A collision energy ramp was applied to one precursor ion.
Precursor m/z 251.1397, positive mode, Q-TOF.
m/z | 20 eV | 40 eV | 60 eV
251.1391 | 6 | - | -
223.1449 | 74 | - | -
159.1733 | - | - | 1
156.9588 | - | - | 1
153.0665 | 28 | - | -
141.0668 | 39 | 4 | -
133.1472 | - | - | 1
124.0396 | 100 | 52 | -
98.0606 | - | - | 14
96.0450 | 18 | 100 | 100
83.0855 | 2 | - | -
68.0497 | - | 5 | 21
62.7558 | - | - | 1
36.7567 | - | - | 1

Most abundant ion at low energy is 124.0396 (C6H6NO2+); at high energy it is 96.0450 (C5H6NO+).
Adduct	[M+H-H2O]+
Fragments	223.1449 C12H19N2O2+, 153.0665 C7H9N2O2+, 141.0668 C6H9N2O2+, 124.0396 C6H6NO2+, 98.0606 C5H8NO+, 96.0450 C5H6NO+, 68.0497 C4H6N+
Formula	C13H20N2O4
Name	2-{[(2,4-dimethyl-1,3-oxazol-5-yl)formamido]methyl}-2-ethylbutanoic acid
Smiles	CCC(CC)(CNC(=O)c1oc(C)nc1C)C(=O)O
